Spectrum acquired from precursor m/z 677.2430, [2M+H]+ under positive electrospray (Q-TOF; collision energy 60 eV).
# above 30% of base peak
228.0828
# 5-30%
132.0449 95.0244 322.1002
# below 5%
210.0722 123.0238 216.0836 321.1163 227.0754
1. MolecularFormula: C18H15FN4O2
2. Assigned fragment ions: 132.0449 C8H6NO+, 95.0244 C4H3N2O+
3. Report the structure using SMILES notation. O=C(NCc1cccc(NC(=O)c2cccc(F)c2)c1)c1cn[nH]c1
